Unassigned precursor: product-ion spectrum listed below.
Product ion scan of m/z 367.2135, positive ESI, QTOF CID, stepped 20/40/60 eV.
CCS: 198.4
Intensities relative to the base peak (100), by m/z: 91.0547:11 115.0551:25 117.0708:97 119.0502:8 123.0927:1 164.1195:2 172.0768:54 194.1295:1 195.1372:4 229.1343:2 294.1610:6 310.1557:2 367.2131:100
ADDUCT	[M+H]+
PRECURSOR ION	C21H27N4O2+
FORMULA	C21H26N4O2
SMILES	Cc1ccccc1-c1cnc(Cn2nc(C)c(C3COCCN3C)c2C)o1
